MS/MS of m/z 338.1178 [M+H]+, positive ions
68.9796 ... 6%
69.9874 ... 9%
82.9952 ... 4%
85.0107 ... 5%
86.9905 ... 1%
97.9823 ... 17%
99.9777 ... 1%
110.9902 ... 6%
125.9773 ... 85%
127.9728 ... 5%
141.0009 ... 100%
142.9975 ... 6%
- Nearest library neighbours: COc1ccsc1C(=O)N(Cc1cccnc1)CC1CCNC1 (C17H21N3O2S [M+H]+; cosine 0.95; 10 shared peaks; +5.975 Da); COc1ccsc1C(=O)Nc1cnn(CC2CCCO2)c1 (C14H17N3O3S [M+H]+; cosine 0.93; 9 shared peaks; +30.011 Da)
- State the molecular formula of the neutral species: C15H19N3O4S
- Any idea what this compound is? 4-(3-methoxythiophene-2-carbonyl)-3-[5-(propan-2-yl)-1,3,4-oxadiazol-2-yl]morpholine
- Proposed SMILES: COc1ccsc1C(=O)N1CCOCC1c1nnc(C(C)C)o1
- MS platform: Bruker timsTOF Pro 2
- Energy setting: 60 eV
- Collision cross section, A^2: 176.9
